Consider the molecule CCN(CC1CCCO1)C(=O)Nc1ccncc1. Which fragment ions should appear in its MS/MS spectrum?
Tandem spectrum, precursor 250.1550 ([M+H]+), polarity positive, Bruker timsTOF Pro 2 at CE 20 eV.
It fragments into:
mz  Rel. Int.
85.065  0.03
121.040  0.76
128.108  0.22
130.124  1.00
156.103  0.62
250.155  0.69
